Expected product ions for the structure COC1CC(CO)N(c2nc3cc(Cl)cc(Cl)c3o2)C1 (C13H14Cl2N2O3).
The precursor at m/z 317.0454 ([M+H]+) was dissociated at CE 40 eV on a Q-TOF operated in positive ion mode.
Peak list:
M/Z & int & assignment \\
267.009 & 100 & C12H9Cl2N2O+ \\
259.004 & 18 & C10H9Cl2N2O2+ \\
251.986 & 14 & C11H6Cl2N2O+ \\
242.977 & 25 &  \\
240.994 & 94 & C10H7Cl2N2O+ \\
238.978 & 18 & C10H5Cl2N2O+ \\
232.040 & 13 & C12H9ClN2O+ \\
228.991 & 30 & C9H7Cl2N2O+ \\
226.978 & 66 & C9H5Cl2N2O+ \\
214.978 & 42 & C8H5Cl2N2O+ \\
202.977 & 33 & C7H5Cl2N2O+ \\
201.971 & 50 &  \\
200.971 & 20 &  \\
187.967 & 21 & C7H4Cl2NO+ \\
160.956 & 13 &  \\
80.050 & 24 & C5H6N+ \\
